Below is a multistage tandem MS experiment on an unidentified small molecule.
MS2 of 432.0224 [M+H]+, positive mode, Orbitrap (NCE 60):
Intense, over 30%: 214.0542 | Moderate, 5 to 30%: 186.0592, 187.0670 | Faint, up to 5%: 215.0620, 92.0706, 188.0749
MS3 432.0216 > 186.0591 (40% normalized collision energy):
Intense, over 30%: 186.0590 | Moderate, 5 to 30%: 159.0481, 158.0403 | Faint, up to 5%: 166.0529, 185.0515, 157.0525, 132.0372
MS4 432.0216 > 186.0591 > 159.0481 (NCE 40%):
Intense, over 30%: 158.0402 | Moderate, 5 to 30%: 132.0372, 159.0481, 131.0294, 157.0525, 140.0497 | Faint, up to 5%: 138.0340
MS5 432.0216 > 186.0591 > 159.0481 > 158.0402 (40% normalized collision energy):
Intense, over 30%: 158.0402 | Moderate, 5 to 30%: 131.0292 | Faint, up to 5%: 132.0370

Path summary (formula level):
C15H16FIN3O3+ -(C4H9INO3)-> C11H7FN2+ -(CHN)-> C10H6FN+ -(H)-> C10H5FN+
- What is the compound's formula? C15H15FIN3O3
- Class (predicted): Organoheterocyclic compounds > Pyridines and derivatives > Pyridinecarboxylic acids and derivatives
- Putative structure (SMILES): c1(Nc2ccc(I)cc2F)cnccc1C(=O)NCC(O)CO
- Molecule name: Pimasertib
